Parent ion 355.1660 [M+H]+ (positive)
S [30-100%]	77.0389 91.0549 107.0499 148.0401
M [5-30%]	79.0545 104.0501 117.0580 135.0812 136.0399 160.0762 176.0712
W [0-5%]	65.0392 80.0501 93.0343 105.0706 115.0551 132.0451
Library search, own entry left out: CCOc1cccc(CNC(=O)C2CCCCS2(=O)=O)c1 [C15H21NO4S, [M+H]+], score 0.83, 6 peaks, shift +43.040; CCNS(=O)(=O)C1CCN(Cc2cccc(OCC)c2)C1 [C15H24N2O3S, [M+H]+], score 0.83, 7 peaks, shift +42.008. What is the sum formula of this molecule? C20H22N2O4. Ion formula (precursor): C20H23N2O4+. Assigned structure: CCOc1cccc(CNC(=O)CCCn2c(=O)oc3ccccc32)c1. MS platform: Bruker timsTOF Pro 2. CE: 60 eV. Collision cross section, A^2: 192.5.
